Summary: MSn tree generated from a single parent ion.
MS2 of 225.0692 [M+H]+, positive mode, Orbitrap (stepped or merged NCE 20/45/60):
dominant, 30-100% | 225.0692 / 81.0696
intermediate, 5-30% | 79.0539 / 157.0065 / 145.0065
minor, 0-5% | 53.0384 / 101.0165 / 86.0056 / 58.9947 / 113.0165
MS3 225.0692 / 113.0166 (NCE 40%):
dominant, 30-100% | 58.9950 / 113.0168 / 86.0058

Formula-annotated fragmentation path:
C10H13N2O2S+, minus C6H8O2 gives C4H5N2S+
1. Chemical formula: C10H12N2O2S
2. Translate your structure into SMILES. O=C(O)c1cnc(N2CC3CCC2C3)s1
